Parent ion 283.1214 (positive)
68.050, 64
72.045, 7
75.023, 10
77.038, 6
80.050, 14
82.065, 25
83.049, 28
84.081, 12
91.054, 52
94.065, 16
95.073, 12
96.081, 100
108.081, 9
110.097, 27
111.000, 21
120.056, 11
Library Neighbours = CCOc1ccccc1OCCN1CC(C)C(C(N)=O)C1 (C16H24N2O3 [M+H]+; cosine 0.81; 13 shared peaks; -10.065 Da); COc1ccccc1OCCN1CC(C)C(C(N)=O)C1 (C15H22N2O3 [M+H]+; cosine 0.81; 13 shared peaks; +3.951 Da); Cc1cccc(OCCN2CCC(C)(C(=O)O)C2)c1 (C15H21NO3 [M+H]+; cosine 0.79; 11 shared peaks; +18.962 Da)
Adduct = [M+H]+
Formula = C14H19ClN2O2
Fragments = 110.097 C7H12N+; 96.081 C6H10N+; 91.054 C7H7+; 83.049 C5H7O+; 68.050 C4H6N+
Groups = amide; tertiary amine; benzene ring; pyrrolidine; aryl chloride
Smiles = CC1CN(CCOc2ccc(Cl)cc2)CC1C(N)=O
Instrument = Bruker timsTOF Pro 2
Collision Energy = 60 eV
Ccs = 168.6
